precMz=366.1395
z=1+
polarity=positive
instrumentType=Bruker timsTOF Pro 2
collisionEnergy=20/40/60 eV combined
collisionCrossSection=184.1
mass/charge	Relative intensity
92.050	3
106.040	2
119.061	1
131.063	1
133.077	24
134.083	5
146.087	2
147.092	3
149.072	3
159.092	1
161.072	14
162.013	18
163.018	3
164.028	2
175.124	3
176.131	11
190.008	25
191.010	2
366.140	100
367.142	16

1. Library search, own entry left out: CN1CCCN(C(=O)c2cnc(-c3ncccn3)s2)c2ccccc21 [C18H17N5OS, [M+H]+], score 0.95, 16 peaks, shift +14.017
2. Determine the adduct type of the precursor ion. [M+H]+
3. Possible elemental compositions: C12H25F2NO7S (+0.7 ppm), C19H19N5OS (+3.3 ppm), C13H19ClF3N7 (-5.6 ppm), C15H22ClF6N (-6.2 ppm); 88 CHNOPSFCl formulas within 10 ppm
4. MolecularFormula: C19H19N5OS
5. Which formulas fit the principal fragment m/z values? 190.008 C8H4N3OS+, 162.013 C7H4N3S+, 133.077 C8H9N2+
6. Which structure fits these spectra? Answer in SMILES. n1cc(C(=O)N2CC(C)CN(C)c3ccccc32)sc1-c1ncccn1
